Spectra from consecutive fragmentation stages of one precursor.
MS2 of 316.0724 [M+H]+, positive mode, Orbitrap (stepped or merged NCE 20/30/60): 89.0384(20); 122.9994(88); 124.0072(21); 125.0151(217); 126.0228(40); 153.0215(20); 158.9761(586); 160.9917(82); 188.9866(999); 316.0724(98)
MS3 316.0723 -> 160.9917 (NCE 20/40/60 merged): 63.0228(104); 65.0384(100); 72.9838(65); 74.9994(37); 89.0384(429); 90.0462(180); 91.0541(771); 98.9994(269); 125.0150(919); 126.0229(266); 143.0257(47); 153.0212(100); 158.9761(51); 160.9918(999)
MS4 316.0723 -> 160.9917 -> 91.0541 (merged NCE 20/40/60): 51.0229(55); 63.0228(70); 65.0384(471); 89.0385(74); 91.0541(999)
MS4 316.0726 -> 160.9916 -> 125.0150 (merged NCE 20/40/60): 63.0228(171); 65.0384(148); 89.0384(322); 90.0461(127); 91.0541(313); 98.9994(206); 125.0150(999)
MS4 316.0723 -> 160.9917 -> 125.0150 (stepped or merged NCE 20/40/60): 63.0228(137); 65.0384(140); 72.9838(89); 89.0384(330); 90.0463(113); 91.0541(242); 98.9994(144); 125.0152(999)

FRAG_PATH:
C12H16Cl2N5O+ -(C5H9N5O)-> C7H7Cl2+ -(ClH)-> C7H6Cl+
C12H16Cl2N5O+ -(C5H9N5O)-> C7H7Cl2+ -(ClH)-> C7H6Cl+
{"formula": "C12H15Cl2N5O", "smiles": "CCCn1nnc(NCc2cc(Cl)cc(Cl)c2OC)n1"}
